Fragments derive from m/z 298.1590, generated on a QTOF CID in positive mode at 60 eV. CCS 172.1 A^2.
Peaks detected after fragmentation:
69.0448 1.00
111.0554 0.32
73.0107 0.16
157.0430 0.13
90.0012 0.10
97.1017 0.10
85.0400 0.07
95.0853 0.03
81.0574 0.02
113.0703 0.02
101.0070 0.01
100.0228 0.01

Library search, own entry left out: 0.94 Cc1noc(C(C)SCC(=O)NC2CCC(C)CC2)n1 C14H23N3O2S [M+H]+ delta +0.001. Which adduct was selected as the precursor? [M+H]+. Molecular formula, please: C14H23N3O2S. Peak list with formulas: 157.0430 C6H9N2OS+; 111.0554 C5H7N2O+; 97.1017 C7H13+; 90.0012 C2H4NOS+; 85.0400 C3H5N2O+; 73.0107 C3H5S+; 69.0448 C3H5N2+. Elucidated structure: C1CCCC(NC(=O)CSC(C)c2nc(C)no2)C1C.
